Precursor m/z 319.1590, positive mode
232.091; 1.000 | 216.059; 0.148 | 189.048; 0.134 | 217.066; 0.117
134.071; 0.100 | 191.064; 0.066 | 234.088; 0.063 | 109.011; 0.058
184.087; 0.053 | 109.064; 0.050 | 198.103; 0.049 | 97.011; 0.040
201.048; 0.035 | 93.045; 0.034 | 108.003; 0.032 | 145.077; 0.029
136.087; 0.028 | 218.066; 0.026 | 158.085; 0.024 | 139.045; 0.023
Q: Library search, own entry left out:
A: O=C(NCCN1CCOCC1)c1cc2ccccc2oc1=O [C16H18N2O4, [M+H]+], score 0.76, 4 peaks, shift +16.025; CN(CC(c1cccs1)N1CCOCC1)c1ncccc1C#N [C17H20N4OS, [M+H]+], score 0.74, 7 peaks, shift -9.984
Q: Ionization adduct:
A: [M+H]+
Q: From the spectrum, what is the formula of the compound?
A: C16H22N4OS
Q: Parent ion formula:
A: C16H23N4OS+
Q: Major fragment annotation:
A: 232.091 C12H14N3S+; 216.059 C11H10N3S+; 191.064 C10H11N2S+; 189.048 C10H9N2S+; 134.071 C7H8N3+
Q: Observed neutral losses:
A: C4H9NO (morpholine) to 232.091
Q: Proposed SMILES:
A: Cc1ccnc(N(C)CC(c2cccs2)N2CCOCC2)n1
Q: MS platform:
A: Bruker timsTOF Pro 2
Q: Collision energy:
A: stepped 20/40/60 eV
Q: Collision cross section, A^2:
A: 170.5
